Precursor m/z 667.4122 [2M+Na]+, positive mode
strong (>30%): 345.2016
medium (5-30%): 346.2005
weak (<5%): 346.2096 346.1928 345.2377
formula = C15H26N6O2
instrument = Bruker timsTOF Pro 2
collision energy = 20 eV
ccs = 264.4
